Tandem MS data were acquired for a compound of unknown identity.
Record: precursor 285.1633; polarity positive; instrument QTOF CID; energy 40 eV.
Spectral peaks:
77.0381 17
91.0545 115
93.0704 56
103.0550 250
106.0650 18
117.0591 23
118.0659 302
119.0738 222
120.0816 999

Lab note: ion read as [M+H]+, so M = 285.1633 - 1.0073 = 284.1560 Da.
formula_candidates=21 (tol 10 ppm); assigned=C14H24N2O2S; error=+0.6 ppm; rdbe=4
Sub-formulas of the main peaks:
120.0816 C8H10N+, loss of C6H15NO2S
119.0738 C8H9N+, loss of C6H16NO2S
118.0659 C8H8N+, loss of C6H17NO2S
103.0550 C8H7+, loss of C6H18N2O2S
93.0704 C7H9+, loss of C7H16N2O2S
91.0545 C7H7+, loss of C7H18N2O2S; benzyl/tropylium
Here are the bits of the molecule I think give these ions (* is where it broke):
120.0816 *CC(N)c1ccccc1
119.0738 *CC(N)c1ccccc1
118.0659 *CC(N)c1ccccc1
103.0550 *CC(*)c1ccccc1
The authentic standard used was N-(2-amino-2-phenylethyl)-3,3-dimethylbutane-1-sulfonamide, C14H24N2O2S, SMILES C(NS(=O)(=O)CCC(C)(C)C)C(N)c1ccccc1.
